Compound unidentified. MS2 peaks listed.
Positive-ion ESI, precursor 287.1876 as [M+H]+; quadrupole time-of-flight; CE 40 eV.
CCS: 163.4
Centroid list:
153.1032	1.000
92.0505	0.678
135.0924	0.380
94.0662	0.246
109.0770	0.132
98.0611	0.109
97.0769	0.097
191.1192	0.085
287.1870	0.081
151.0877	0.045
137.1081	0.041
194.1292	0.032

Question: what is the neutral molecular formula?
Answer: C16H22N4O
Question: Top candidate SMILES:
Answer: Cc1cc(C)n(CC2CN(Cc3cccnc3)CCO2)n1
Question: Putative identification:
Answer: 2-[(3,5-dimethyl-1H-pyrazol-1-yl)methyl]-4-[(pyridin-3-yl)methyl]morpholine
